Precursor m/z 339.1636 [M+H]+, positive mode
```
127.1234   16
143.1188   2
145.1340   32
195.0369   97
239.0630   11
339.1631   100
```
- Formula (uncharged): C16H20F2N4O2
- What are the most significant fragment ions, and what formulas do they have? 195.0369 C9H5F2N2O+, 145.1340 C7H17N2O+, 127.1234 C7H15N2+
- Substructure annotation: amide, alcohol, tertiary amine, benzene ring, piperazine, imidazole
- Annotation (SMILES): c12ccc(C(=O)N3CCN(CCO)CC3C)cc1nc(C(F)F)[nH]2
- Instrument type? Bruker timsTOF Pro 2
- Which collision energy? 20 eV
- CCS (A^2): 186.9
